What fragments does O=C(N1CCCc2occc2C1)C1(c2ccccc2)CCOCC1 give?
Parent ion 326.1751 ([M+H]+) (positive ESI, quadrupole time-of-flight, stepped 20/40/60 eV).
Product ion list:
big peaks (> 30 %): 91.0549 [C7H7+], 121.0654 [C8H9O+], 131.0863 [C10H11+], 161.0969 [C11H13O+] | mid-size peaks (5–30 %): 77.0396 [C6H5+], 93.0705 [C7H9+], 103.0548 [C8H7+], 105.0706 [C8H9+], 115.0549 [C9H7+], 117.0705 [C9H9+], 128.0628 [C10H8+], 143.0862 [C11H11+], 218.1182 [C13H16NO2+], 326.1758 [C20H24NO3+] | small peaks (≤ 5 %): 116.0622 [C9H8+], 129.0702 [C10H9+]
